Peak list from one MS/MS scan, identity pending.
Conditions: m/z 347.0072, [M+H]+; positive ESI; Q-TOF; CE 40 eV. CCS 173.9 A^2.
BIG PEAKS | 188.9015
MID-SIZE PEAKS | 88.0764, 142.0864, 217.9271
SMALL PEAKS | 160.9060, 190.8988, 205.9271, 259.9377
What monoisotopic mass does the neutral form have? 345.9987
What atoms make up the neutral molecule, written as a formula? C12H15BrN2O3S
Q: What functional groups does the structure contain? amide, morpholine, thiophene, aryl bromide
Proposed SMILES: C1COCCN1C(=O)CCNC(=O)c1cc(Br)cs1
Name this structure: 4-bromo-N-[3-(morpholin-4-yl)-3-oxopropyl]thiophene-2-carboxamide
